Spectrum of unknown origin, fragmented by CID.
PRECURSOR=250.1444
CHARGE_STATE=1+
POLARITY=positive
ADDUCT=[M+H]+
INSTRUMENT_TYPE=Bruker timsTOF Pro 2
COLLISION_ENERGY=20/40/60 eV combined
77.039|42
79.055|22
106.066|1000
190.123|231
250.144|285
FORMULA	C14H19NO3
GROUPS	ester; amide; methoxy; benzene ring
SMILES	COC(=O)Cc1ccc(NC(=O)CC(C)C)cc1
